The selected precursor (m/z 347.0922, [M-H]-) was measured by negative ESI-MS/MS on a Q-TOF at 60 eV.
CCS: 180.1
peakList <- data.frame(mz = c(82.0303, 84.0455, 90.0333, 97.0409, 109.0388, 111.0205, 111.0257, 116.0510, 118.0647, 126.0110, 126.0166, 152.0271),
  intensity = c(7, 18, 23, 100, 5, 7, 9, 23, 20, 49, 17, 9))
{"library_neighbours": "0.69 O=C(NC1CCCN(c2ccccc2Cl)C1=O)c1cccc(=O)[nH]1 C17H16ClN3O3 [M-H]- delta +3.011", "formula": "C16H17ClN4O3", "fragments": "126.0110 C6H5ClN-, 118.0647 C8H8N-, 116.0510 C8H6N-, 97.0409 C4H5N2O-, 90.0333 C6H4N-", "smiles": "Cc1cc(NC(=O)NC2CCCN(c3ccccc3Cl)C2=O)on1", "name": "1-[1-(2-chlorophenyl)-2-oxopiperidin-3-yl]-3-(3-methyl-1,2-oxazol-5-yl)urea"}
